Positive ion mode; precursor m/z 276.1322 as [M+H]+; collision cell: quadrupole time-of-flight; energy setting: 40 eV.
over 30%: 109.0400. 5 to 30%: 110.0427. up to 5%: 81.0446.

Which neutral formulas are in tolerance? C12H16F3N3O (+1.4 ppm), C8H18N7O2P (-3.8 ppm), C10H21N5S2 (+3.9 ppm); 16 CHNOPSFCl formulas within 10 ppm. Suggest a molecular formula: C12H16F3N3O. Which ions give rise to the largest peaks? 109.0400 C5H5N2O+; 81.0446 C4H5N2+. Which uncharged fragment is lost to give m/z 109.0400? C7H12F3N. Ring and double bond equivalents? 5. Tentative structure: Cn1cnc(C(=O)N2CCCC(CC(F)(F)F)C2)c1.
